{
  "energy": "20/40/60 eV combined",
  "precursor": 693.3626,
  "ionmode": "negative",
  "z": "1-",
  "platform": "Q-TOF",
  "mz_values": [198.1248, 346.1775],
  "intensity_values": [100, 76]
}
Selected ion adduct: [2M-H]-
Write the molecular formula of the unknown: C18H25N3O4
Rings/DBs: 8
Report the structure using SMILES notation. C(=O)(N(C)C)N1CCC(C(=O)NCC(C(=O)O)c2ccccc2)CC1
Best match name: 3-{[1-(dimethylcarbamoyl)piperidin-4-yl]formamido}-2-phenylpropanoic acid
